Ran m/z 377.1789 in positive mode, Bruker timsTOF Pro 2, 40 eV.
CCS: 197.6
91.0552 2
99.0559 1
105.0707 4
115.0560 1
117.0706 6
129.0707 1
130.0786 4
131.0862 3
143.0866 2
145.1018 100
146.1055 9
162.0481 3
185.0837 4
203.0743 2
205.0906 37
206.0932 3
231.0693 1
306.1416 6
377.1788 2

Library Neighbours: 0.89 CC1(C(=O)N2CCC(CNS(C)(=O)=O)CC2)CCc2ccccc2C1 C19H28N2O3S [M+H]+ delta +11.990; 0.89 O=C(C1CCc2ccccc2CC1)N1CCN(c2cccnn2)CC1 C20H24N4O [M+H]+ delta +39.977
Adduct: [M+H]+
Neutral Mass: 376.1711
Candidate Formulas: C19H22F2N4O2 (+1.4 ppm), C16H26ClF5N2 (+3.1 ppm), C17H28O9 (-4.5 ppm), C14H25FN6O3S (+6.2 ppm), C17H32Cl2F2O2 (-8.3 ppm); 88 CHNOPSFCl formulas within 10 ppm
Formula: C19H22F2N4O2
Smiles: c12cc(CC(=O)N3CCn4c(nn(CC(F)F)c4=O)C3)ccc1CCCC2
